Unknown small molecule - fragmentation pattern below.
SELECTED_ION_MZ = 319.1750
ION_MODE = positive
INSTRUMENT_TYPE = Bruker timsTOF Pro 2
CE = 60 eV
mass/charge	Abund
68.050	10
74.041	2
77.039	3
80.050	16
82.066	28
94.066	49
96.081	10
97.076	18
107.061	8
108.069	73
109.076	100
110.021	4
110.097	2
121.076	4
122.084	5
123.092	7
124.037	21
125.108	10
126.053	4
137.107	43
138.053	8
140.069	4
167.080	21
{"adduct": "[M+H]+", "formula": "C14H21F3N4O", "smiles": "CCn1nc(C)c(CN2CCN(CC(F)(F)F)C(=O)C2)c1C"}
